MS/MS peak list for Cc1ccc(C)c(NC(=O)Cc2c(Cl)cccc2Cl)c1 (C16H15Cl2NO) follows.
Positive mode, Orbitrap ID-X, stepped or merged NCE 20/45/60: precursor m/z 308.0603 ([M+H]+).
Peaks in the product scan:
105.070 4
107.073 48
122.096 74
123.080 3
158.976 55
308.060 100
